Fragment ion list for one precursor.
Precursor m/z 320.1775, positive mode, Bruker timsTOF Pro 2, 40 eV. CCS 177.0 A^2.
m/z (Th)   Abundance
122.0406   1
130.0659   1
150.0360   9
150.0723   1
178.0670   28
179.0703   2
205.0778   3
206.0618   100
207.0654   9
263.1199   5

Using [M+H]+, the arithmetic 320.1775 - 1.0073 gives 319.1702 Da for M.
Of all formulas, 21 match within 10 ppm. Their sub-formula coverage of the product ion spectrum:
C10H22FN9S -0.2 ppm, 93%
C14H23F2N3O3 -1.6 ppm, 93%
C17H22FN3O2 +1.9 ppm, 94%
C17H25N3OS -5.0 ppm, 91%
C20H21N3O +5.5 ppm, 91%
best_formula=C17H22FN3O2 ppm_error=+1.9 rdbe=8
Annotated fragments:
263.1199 C14H16FN2O2+, loss of C3H7N
206.0618 C11H9FNO2+, loss of C6H14N2
205.0778 C11H10FN2O+, loss of C6H13NO
178.0670 C10H9FNO+, loss of C7H14N2O
150.0360 C8H5FNO+, loss of C9H18N2O
ID: CC1CN(C(=O)c2cc(N3CCCC3=O)ccc2F)CC(C)N1  FORMULA: C17H22FN3O2
